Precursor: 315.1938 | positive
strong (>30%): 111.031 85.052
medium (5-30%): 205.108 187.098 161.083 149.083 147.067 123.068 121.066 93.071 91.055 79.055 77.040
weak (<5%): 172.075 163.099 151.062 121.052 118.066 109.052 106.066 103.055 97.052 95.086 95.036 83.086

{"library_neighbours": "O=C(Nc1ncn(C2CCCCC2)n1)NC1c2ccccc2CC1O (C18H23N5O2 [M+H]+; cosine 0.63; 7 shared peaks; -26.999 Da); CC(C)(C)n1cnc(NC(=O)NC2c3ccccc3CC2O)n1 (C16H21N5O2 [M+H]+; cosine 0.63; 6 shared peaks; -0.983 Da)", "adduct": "[M+H]+", "candidate_formulas": "C16H22N6O (+3.2 ppm), C12H28ClFN4O2 (-6.2 ppm), C11H22F4N6 (+7.4 ppm), C13H26N6OS (-7.5 ppm), C13H28F2N2O2S (+8.2 ppm); 22 CHNOPSFCl formulas within 10 ppm", "formula": "C16H22N6O", "fragments": "205.108 C10H13N4O+; 161.083 C8H9N4+; 121.066 C8H9O+; 111.031 C3H3N4O+; 93.071 C7H9+; 91.055 C7H7+; 85.052 C2H5N4+; 77.040 C6H5+", "smiles": "C#CCCC1(CCC(=O)Nc2ncn(C3CCCCC3)n2)N=N1", "instrument": "Bruker timsTOF Pro 2", "collision_energy": "40 eV", "ccs": "179.2"}
